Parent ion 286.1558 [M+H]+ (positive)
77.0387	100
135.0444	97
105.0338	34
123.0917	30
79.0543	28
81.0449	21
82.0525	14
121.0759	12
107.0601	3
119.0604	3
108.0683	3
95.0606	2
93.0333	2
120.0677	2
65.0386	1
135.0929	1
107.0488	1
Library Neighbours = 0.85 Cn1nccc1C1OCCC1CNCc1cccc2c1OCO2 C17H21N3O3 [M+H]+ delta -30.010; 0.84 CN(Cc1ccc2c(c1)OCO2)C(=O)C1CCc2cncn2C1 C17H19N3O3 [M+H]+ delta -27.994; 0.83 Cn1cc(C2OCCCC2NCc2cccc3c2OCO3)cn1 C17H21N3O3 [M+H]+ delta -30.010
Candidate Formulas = C13H20FN3O3 (-1.2 ppm), C16H19N3O2 (+2.8 ppm), C15H24ClNO2 (-3.6 ppm); 21 CHNOPSFCl formulas within 10 ppm
Formula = C16H19N3O2
Precursor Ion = C16H20N3O2+
Fragments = 135.0444 C8H7O2+, 123.0917 C7H11N2+, 121.0759 C7H9N2+, 105.0338 C7H5O+, 82.0525 C4H6N2+, 81.0449 C4H5N2+, 79.0543 C6H7+, 77.0387 C6H5+
Diagnostic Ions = 77.0387 = phenyl
Smiles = c1cc(CNCC2CCCn3ccnc32)c2c(c1)OCO2
Name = [(1,3-dioxaindan-4-yl)methyl]({5H,6H,7H,8H-imidazo[1,2-a]pyridin-8-yl}methyl)amine
Instrument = Bruker timsTOF Pro 2
Collision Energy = 60 eV
Ccs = 162.9
